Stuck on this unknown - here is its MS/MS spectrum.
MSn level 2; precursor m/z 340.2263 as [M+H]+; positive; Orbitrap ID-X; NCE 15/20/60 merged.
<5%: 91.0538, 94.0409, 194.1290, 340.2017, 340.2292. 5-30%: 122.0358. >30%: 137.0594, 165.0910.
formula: C22H29NO2
groups: methoxy, secondary amine, benzene ring
smiles: CCOc1ccc(CNCC2(c3ccccc3)CCCC2)cc1OC
